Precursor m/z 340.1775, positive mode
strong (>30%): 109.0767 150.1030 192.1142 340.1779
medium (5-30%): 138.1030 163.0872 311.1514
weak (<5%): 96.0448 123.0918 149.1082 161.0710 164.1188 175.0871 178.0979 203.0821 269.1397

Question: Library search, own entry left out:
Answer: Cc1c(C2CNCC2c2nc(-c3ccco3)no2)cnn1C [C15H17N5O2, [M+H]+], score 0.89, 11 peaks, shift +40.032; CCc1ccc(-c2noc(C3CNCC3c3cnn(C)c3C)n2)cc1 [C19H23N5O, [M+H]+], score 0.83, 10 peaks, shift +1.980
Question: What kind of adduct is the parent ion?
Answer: [M+H]+
Question: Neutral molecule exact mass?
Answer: 339.1695
Question: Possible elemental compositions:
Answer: C10H23ClFN9O (+1.2 ppm), C15H22FN5O3 (-1.3 ppm), C18H21N5O2 (+2.1 ppm), C12H23F2N5O4 (-4.7 ppm), C17H25NO6 (+6.0 ppm); 33 CHNOPSFCl formulas within 10 ppm
Question: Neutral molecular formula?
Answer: C18H21N5O2
Question: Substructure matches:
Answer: methoxy, secondary amine, benzene ring, pyrrolidine, pyrazole
Question: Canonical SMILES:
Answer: c1ccc(-c2noc(C3CNCC3c3cnn(C)c3C)n2)c(OC)c1
Question: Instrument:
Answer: Bruker timsTOF Pro 2
Question: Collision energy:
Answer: 20 eV
Question: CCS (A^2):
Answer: 189.1
